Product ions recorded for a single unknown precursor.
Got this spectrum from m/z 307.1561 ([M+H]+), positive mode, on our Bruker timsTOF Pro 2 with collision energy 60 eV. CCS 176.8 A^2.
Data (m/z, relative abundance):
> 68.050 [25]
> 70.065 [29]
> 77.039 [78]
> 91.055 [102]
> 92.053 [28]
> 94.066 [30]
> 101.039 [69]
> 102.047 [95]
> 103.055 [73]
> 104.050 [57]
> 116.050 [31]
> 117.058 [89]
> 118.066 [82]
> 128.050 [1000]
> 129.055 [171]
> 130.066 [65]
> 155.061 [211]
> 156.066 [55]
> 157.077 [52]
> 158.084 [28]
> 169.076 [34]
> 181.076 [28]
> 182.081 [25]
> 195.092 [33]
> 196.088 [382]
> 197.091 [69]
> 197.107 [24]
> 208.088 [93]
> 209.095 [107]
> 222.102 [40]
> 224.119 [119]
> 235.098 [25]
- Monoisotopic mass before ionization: 306.1481
- Formula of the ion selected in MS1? C18H19N4O+
- Fragment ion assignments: 224.119 C14H14N3+, 196.088 C12H10N3+, 155.061 C10H7N2+
- What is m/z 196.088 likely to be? C12H10N3+
- To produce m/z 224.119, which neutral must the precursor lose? C4H5NO
- What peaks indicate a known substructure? 77.039 = phenyl
- Neutral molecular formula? C18H18N4O
- RDB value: 12
- Which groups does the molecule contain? aniline nitrogen; benzene ring; pyrrolidine
- Give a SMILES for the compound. Cc1cc(C2CCCN2c2cncc(-c3ccccc3)n2)no1
